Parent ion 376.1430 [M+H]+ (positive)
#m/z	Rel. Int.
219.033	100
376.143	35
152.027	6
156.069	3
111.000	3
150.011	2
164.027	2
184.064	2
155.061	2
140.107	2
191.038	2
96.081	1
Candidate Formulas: C13H26FNO8S (-1.6 ppm), C19H22ClN3O3 (+2.0 ppm), C13H23F2NO9 (+4.4 ppm), C12H18F5N5O3 (+7.3 ppm); 98 CHNOPSFCl formulas within 10 ppm
Formula: C19H22ClN3O3
Precursor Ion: C19H23ClN3O3+
Fragments: 219.033 C11H8ClN2O+
Groups: carboxylic acid, amide, benzene ring, piperidine, pyrazole, aryl chloride
Smiles: Cc1c(C(=O)N2CCCC(CCC(=O)O)C2)cnn1-c1cccc(Cl)c1
Instrument: Bruker timsTOF Pro 2
Collision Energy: 20/40/60 eV combined
Ccs: 193.1
